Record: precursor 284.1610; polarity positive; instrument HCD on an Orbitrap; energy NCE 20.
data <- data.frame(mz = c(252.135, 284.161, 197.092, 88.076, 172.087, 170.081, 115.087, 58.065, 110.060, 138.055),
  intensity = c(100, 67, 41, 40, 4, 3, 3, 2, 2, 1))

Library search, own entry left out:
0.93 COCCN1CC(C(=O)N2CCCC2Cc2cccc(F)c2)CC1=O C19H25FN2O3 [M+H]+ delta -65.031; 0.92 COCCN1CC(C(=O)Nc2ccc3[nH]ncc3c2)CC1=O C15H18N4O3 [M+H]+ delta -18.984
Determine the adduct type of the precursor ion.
[M+H]+
Best-fit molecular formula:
C13H21N3O4
Q: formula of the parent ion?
C13H22N3O4+
Give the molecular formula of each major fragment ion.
252.135 C12H18N3O3+, 197.092 C9H13N2O3+, 170.081 C8H12NO3+, 115.087 C5H11N2O+, 88.076 C4H10NO+
Structure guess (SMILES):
COCCN1CC(C(=O)N2CCCNC(=O)C2)CC1=O
